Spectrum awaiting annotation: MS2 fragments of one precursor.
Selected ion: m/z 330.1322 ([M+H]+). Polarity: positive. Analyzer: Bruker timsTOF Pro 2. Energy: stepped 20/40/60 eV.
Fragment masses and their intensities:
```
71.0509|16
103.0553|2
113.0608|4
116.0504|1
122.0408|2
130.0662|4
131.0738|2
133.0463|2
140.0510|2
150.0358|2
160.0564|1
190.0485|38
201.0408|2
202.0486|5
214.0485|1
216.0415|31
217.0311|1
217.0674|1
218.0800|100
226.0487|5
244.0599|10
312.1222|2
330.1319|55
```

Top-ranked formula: C16H18F3NO3
Structure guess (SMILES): O=C(CC1CCCO1)N1CCCc2cc(OC(F)(F)F)ccc21
